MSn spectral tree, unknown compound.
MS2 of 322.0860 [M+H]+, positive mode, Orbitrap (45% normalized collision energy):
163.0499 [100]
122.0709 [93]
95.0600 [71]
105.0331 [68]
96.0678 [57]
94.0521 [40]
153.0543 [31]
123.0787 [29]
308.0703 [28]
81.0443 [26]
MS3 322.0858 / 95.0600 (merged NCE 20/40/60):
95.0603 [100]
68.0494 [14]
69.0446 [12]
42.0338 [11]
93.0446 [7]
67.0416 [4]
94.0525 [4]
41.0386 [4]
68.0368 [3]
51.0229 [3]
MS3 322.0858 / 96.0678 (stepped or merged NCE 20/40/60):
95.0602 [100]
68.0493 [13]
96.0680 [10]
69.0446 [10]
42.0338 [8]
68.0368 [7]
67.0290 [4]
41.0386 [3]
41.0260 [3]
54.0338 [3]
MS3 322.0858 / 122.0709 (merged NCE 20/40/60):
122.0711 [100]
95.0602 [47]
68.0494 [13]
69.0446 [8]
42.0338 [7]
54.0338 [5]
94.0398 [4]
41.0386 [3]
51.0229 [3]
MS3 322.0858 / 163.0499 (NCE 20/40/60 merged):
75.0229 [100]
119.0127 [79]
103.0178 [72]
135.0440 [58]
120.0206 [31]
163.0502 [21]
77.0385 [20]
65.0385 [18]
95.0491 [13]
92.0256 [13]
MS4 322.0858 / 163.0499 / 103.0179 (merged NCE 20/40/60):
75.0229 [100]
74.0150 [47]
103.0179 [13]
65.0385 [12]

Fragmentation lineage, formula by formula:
C14H16N3O4S+, minus C9H9NO4S gives C5H7N2+
C14H16N3O4S+, minus C9H8NO4S gives C5H8N2+
C14H16N3O4S+, minus C8H8O4S gives C6H8N3+
Formula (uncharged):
C14H15N3O4S
SMILES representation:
COC(=O)c1ccc(S(=O)(=O)N2CCn3nccc3C2)cc1
